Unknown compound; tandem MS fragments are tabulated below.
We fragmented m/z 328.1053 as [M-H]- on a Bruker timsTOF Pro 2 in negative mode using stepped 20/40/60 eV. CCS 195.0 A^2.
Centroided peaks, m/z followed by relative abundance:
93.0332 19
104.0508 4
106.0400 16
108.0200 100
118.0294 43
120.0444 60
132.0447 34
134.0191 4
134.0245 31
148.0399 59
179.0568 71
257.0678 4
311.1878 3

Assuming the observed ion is [M-H]-, M is 328.1053 + 1.0073 = 329.1126 Da.
Neutral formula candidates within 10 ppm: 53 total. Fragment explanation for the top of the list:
C15H15N5O4 +0.5 ppm, 99%
C13H20N3O5P -4.5 ppm, 99%
C14H20ClN3O4 -5.0 ppm, 99%
Rather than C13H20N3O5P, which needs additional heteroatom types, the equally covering C15H15N5O4 is selected (+0.5 ppm, RDBE 11).
Subformula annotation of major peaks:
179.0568 C7H7N4O2-, loss of C8H7NO2
148.0399 C8H6NO2-, loss of C7H8N4O2
120.0444 C7H6NO-, loss of C8H8N4O3
118.0294 C7H4NO-, loss of C8H10N4O3
108.0200 C4H2N3O-, loss of C11H12N2O3
Annotation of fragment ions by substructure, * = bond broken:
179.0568 *C(=O)Nc1ccn(CCC(N)=O)n1
148.0399 *Cn1c(=O)oc2ccccc21
108.0200 *C(=O)Nc1ccn(*)n1
Answer: C15H15N5O4, C(C(=O)Nc1ccn(CCC(N)=O)n1)n1c(=O)oc2ccccc21
